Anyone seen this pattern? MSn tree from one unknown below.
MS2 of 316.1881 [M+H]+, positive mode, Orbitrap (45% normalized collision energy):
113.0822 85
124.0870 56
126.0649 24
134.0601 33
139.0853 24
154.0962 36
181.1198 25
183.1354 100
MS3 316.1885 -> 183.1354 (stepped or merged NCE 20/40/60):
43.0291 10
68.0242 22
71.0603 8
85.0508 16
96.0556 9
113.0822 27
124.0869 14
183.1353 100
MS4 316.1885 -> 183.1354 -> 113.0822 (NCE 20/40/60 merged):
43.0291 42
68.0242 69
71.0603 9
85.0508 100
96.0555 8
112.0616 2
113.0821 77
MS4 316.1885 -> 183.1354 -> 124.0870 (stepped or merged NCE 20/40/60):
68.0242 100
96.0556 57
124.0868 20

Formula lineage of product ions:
C15H22N7O+ -(C8H7NO)-> C7H15N6+ -(CH5N3)-> C6H10N3+
What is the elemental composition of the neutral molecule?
C15H21N7O
Structure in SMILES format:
CCNc1nc(NCC)nc(NN=Cc2ccc(OC)cc2)n1
